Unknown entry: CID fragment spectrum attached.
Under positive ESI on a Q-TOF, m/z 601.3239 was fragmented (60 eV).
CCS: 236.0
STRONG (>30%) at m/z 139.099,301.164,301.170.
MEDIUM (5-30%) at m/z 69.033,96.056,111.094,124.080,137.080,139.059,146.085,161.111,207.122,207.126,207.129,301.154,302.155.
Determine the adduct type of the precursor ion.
[2M+H]+
Dominant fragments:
139.099 C6H11N4+, 96.056 C4H6N3+, 69.033 C4H5O+
Suggest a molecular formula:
C16H20N4O2
Total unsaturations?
9
Propose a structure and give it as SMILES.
Cc1nnc2n1CCN(C(=O)CCCOc1ccccc1)C2
